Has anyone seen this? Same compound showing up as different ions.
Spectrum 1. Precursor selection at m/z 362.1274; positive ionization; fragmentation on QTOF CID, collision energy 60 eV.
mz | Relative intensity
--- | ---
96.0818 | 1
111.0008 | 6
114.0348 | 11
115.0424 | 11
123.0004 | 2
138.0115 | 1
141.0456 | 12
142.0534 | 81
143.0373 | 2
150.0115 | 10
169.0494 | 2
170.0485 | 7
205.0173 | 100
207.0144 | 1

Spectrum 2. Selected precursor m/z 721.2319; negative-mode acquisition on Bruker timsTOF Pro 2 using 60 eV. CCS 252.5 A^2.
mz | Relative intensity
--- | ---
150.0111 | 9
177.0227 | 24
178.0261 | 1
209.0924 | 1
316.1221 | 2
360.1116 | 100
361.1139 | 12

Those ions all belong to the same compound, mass 361.1201 from 362.1274 as [M+H]+; 361.1196 from 721.2319 as [2M-H]-.
Candidate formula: C18H20ClN3O3. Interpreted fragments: from the [M+H]+ precursor, 205.0173 C10H6ClN2O+, 142.0534 C9H6N2+, 111.0008 C6H4Cl+. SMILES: O=C(O)CCC1CCCN(C(=O)c2ccn(-c3cccc(Cl)c3)n2)C1.
